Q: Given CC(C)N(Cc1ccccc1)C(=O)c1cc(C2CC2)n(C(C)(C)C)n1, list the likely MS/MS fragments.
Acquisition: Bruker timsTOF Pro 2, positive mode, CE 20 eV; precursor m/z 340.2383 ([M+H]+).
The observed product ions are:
# below 5%
242.1290 [C14H16N3O+]; 192.1151 [C10H14N3O+]; 191.1185 [C11H15N2O+]; 135.0557 [C7H7N2O+]
# 5-30%
340.2391 [C21H30N3O+]; 225.1029 [C14H13N2O+]; 199.1234; 91.0545 [C7H7+]
# above 30% of base peak
284.1766 [C17H22N3O+]
CCS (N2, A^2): 186.6
